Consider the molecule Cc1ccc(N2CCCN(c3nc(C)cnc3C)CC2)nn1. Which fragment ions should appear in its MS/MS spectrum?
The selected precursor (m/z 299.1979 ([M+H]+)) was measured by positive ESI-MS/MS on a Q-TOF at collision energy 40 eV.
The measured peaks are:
ion at 107.0608, 18
ion at 122.0716, 74
ion at 136.0872, 58
ion at 148.0871, 15
ion at 150.1029, 100
ion at 162.1028, 10
ion at 164.1184, 19
ion at 176.1188, 13
